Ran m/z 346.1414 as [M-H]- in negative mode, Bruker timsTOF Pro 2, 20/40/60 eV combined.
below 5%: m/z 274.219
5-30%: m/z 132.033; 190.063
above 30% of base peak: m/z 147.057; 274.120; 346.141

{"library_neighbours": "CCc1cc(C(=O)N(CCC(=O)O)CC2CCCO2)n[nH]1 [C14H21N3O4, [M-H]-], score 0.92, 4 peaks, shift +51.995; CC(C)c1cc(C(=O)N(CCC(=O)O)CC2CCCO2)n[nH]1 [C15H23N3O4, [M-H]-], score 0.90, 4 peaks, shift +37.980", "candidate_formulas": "C17H21N3O5 (+1.6 ppm), C20H26ClNS (+3.5 ppm), C14H25N3O5S (-8.1 ppm); 62 CHNOPSFCl formulas within 10 ppm", "formula": "C17H21N3O5", "fragments": "274.120 C14H16N3O3-, 190.063 C9H8N3O2-, 147.057 C8H7N2O-, 132.033 C7H4N2O-", "smiles": "Cn1c(=O)[nH]c2ccc(C(=O)N(CCC(=O)O)CC3CCCO3)cc21"}
